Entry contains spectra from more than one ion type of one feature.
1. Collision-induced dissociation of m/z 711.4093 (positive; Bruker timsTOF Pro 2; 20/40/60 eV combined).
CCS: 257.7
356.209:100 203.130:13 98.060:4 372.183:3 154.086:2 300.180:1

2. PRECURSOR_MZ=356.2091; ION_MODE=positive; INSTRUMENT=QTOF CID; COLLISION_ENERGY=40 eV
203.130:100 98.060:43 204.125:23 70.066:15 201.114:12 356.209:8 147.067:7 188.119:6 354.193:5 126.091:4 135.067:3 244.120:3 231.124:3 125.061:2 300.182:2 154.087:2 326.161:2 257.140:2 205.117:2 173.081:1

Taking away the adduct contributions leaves 355.2010 from 711.4093 as [2M+H]+, 355.2018 from 356.2091 as [M+H]+.
What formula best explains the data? C19H25N5O2
Fragment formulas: from the [M+H]+ precursor, 203.130 C11H15N4+; 201.114 C11H13N4+; 147.067 C7H7N4+; 98.060 C5H8NO+; 70.066 C4H8N+
Proposed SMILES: n1c(-c2ccc(N3CCCCC3)nc2)noc1C1CCN(C(=O)CC)C1
